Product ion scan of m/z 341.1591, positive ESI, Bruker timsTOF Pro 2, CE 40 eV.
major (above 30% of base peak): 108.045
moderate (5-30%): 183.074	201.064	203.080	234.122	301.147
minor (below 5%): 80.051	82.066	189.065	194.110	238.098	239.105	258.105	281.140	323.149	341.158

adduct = [M+H]+
fragments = 301.147 C16H18FN4O+, 234.122 C10H15F3N3+, 203.080 C9H10F3N2+, 201.064 C9H8F3N2+, 108.045 C6H6NO+
formula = C16H19F3N4O
rdbe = 8
smiles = Cc1[nH]ccc1C(=O)N(C)CC1CCc2nc(C(F)(F)F)cn2C1
